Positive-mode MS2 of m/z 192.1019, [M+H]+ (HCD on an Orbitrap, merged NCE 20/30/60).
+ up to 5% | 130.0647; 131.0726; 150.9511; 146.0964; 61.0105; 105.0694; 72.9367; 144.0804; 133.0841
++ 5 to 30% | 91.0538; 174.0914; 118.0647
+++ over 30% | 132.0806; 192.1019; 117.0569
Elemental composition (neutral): C11H13NO2. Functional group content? carboxylic acid, aniline nitrogen, benzene ring. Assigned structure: CN1CC(CC(=O)O)c2ccccc21.
